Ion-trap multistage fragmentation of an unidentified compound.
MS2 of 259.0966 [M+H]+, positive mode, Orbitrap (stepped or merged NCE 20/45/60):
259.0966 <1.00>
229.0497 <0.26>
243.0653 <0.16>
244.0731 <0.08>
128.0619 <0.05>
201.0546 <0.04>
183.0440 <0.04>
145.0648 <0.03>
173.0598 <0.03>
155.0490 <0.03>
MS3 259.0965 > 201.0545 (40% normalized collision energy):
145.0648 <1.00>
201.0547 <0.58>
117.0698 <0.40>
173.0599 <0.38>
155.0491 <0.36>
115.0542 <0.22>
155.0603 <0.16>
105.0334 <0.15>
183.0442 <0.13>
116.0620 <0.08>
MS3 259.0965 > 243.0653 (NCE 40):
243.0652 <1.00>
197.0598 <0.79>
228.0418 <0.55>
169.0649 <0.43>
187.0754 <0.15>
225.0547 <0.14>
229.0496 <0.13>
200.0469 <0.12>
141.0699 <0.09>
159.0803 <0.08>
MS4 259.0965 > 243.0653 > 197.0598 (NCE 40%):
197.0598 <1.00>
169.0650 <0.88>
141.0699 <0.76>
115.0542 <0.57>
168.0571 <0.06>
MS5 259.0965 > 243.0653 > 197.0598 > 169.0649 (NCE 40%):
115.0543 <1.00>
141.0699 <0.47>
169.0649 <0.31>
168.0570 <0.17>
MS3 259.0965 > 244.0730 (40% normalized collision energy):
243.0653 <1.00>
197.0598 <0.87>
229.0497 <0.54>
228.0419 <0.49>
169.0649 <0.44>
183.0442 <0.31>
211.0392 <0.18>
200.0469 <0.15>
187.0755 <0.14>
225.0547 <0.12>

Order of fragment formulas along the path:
C15H15O4+ -(C3H6O)-> C12H9O3+
C15H15O4+ -(CH4)-> C14H11O4+ -(CH2O2)-> C13H9O2+ -(CO)-> C12H9O+
C15H15O4+ -(CH3)-> C14H12O4+
- Provide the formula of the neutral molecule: C15H14O4
- State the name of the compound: Luvangetin
- Connectivity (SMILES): o1c(=O)ccc2cc3c(c(OC)c12)OC(C)(C)C=C3
- Family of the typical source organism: Rutaceae
